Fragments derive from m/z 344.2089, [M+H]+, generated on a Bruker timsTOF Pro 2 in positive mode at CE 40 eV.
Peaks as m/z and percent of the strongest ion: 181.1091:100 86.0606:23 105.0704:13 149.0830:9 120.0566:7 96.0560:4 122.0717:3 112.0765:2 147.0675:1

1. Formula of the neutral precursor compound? C18H25N5O2
2. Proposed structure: COC1CC(c2ncn[nH]2)N(CC(=O)N(C)Cc2ccccc2C)C1
